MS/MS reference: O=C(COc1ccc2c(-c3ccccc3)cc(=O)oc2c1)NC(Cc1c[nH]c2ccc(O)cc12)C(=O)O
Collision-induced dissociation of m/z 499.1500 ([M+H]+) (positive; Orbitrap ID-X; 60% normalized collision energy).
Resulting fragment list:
134.0600 [0.11] = C8H8NO+
142.0652 [0.06] = C10H8N+
146.0600 [1.00] = C9H8NO+
148.0756 [0.06] = C9H10NO+
158.0600 [0.21] = C10H8NO+
159.0678 [0.06] = C10H9NO+
160.0757 [0.23] = C10H10NO+
162.0550 [0.19]
165.0699 [0.08]
170.0601 [0.08] = C11H8NO+
174.0789 [0.25] = C10H10N2O+
186.0550 [0.27] = C11H8NO2+
187.0866 [0.13] = C11H11N2O+
199.0866 [0.06] = C12H11N2O+
204.0655 [0.06] = C11H10NO3+
239.0701 [0.15] = C15H11O3+
